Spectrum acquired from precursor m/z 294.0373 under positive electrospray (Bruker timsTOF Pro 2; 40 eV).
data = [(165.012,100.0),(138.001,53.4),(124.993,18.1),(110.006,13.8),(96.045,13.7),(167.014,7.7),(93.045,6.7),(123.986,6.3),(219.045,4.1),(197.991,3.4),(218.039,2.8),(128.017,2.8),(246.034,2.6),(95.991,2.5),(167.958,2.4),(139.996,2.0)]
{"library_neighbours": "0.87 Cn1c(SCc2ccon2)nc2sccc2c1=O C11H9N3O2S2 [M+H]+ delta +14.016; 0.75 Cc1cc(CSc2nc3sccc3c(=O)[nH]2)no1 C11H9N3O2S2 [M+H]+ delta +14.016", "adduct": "[M+H]+", "neutral_mass": "293.0293", "candidate_formulas": "C8H8FN3O8 (+1.6 ppm), C12H11N3O2S2 (+2.6 ppm), C9H7ClF3N5O (+3.1 ppm); 58 CHNOPSFCl formulas within 10 ppm", "formula": "C12H11N3O2S2", "precursor_ion": "C12H12N3O2S2+", "fragments": "197.991 C7H6N2OS2+, 165.012 C7H5N2OS+, 110.006 C5H4NS+, 96.045 C5H6NO+", "smiles": "Cc1cc(CSc2nc3sccc3c(=O)n2C)no1"}
